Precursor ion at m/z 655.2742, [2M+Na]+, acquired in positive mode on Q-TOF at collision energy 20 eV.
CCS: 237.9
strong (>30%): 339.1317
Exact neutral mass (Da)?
316.1423
Give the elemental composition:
C17H20N2O4
Precursor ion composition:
C34H40N4NaO8+
